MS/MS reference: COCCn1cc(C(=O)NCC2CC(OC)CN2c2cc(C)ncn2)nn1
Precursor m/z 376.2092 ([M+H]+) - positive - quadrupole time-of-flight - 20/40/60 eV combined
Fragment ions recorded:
    122.0723=5
    134.0726=19
    160.0882=5
    174.1039=17
    192.1147=3
    206.1300=59
    249.1360=6
    376.2111=100
